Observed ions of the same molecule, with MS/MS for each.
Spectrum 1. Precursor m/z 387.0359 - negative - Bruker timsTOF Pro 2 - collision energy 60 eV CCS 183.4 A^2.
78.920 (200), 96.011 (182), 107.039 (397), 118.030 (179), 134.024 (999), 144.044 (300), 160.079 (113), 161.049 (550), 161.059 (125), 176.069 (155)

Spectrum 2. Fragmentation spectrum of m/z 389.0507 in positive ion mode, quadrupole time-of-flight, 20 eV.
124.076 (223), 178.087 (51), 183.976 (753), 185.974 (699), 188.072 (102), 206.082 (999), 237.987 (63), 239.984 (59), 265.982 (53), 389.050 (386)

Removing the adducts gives 388.0432 from 387.0359 as [M-H]-, 388.0434 from 389.0507 as [M+H]+.
{"formula": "C18H17BrN2O3", "fragments": "from the [M+H]+ precursor, 237.987 C10H9BrNO+; 206.082 C11H12NO3+; 188.072 C11H10NO2+; 183.976 C7H7BrN+; 124.076 C7H10NO+", "name": "1-(2-bromophenyl)-N-(2-methoxyphenyl)-5-oxopyrrolidine-3-carboxamide", "smiles": "COc1ccccc1NC(=O)C1CC(=O)N(c2ccccc2Br)C1"}
